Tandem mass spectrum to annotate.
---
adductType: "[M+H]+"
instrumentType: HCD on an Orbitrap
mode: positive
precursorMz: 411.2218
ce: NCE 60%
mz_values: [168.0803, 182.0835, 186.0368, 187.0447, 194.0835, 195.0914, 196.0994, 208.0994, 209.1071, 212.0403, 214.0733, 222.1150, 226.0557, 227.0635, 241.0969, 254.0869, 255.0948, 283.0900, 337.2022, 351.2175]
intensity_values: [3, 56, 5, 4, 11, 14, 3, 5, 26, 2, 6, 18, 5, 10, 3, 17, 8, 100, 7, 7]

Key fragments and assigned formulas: 283.0900 C16H15N2OS+, 254.0869 C15H14N2S+, 222.1150 C15H14N2+, 209.1071 C14H13N2+, 182.0835 C12H10N2+
Which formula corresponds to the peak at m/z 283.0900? C16H15N2OS+
Loss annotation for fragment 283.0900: C7H16N2
Candidate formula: C23H30N4OS
How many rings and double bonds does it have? 11
List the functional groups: amide, tertiary amine, thioether, benzene ring, pyridine, piperazine
Molecule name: 4-{5-[4-(4-PROPYLPIPERAZINE-1-CARBONYL)PHENYL]PYRIDIN-2-YL}THIOMORPHOLINE
Translate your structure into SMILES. CCCN1CCN(C(=O)c2ccc(-c3ccc(N4CCSCC4)nc3)cc2)CC1
